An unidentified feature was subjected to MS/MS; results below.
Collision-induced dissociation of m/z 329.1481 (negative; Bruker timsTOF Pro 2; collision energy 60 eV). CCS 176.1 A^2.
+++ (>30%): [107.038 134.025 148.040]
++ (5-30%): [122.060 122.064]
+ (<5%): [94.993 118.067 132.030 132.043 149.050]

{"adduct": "[M-H]-", "neutral_mass": "330.1555", "fragments": "148.040 C8H6NO2-, 134.025 C7H4NO2-, 107.038 C6H5NO-", "formula": "C16H21F3N2O2", "rdbe": "6", "groups": "amide; methoxy; tertiary amine; benzene ring; pyrrolidine; trifluoromethyl", "smiles": "COc1cccc(NC(=O)CN2CCC(C(F)(F)F)C2(C)C)c1"}
